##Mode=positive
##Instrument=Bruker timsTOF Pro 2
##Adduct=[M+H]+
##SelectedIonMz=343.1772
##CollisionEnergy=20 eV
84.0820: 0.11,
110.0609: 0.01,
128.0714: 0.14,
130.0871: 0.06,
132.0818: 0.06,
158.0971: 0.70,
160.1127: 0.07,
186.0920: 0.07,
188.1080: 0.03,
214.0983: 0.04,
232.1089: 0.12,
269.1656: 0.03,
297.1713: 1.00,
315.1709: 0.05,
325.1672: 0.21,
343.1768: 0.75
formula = C18H22N4O3
smiles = Cc1ccc(-n2nnc(CC(=O)N3CCCCC3C(=O)O)c2C)cc1
name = 1-{2-[5-methyl-1-(4-methylphenyl)-1H-1,2,3-triazol-4-yl]acetyl}piperidine-2-carboxylic acid
